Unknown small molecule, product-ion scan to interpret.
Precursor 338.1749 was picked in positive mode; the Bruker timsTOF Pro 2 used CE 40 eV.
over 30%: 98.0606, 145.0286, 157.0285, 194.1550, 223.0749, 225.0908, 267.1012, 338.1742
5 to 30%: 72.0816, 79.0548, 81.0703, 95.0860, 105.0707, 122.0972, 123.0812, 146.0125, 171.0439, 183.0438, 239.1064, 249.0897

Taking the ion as [M+H]+, the neutral mass is 338.1749 - 1.0073 = 337.1676 Da.
Of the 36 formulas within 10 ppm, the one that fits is C16H24ClN5O (+2.0 ppm, RDBE 7).
Peak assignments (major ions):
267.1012 C12H16ClN4O+, loss of pyrrolidine (C4H9N)
225.0908 C10H14ClN4+, loss of C6H11NO
223.0749 C10H12ClN4+, loss of C6H13NO
157.0285 C5H6ClN4+, loss of C11H19NO
98.0606 C5H8NO+, loss of C11H17ClN4
This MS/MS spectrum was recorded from Nc1ncnc(N2CCCC(CC(=O)N3CCCC3)CC2)c1Cl, which has the formula C16H24ClN5O.
